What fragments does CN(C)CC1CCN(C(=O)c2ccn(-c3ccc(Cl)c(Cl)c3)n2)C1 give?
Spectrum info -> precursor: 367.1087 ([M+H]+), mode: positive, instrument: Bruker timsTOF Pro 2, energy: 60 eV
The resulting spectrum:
176.0147 (int. 1000)  238.9784 (int. 793)  175.0064 (int. 62)  183.9721 (int. 60)  149.0030 (int. 59)  204.0091 (int. 43)  144.9612 (int. 42)  147.9960 (int. 39)  114.0346 (int. 35)  141.0460 (int. 29)
